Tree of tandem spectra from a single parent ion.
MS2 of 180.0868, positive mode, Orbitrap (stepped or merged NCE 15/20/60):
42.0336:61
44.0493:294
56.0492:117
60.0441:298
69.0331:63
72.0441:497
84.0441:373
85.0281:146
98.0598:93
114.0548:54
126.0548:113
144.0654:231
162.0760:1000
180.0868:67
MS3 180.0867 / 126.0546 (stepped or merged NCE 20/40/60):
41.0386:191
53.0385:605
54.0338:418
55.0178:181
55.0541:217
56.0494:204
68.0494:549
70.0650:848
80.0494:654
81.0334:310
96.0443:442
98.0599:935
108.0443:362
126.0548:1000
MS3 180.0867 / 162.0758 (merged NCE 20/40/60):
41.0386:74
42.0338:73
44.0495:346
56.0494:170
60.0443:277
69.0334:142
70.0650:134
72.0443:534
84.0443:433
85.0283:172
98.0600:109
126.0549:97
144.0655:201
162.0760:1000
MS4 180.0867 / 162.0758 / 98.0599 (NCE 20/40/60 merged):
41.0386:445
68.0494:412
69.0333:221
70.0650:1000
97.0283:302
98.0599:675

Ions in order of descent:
C6H14NO5+, minus H6O3 gives C6H8NO2+
C6H14NO5+, minus H2O gives C6H12NO4+, minus CH4O3 gives C5H8NO+
By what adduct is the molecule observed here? [M+H]+. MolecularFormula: C6H13NO5. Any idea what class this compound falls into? Organic oxygen compounds > Organooxygen compounds > Carbohydrates and carbohydrate conjugates. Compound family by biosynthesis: Carbohydrates; Aminosugars and aminoglycosides; Aminosugars. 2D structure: NC(C=O)C(O)C(O)C(O)CO. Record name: (2R,3R,4S,5R)-2-amino-3,4,5,6-tetrahydroxyhexanal. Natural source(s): Escherichia coli.
